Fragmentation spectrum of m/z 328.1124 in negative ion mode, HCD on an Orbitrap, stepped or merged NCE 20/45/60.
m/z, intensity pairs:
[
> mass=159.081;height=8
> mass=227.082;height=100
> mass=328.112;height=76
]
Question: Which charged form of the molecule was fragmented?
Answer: [M-H]-
Question: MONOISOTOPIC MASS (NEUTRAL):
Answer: 329.1198
Question: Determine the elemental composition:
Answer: C17H19N3O2S
Question: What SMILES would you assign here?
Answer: CCCc1nnc(NC(=O)c2oc3cc(C)c(C)cc3c2C)s1
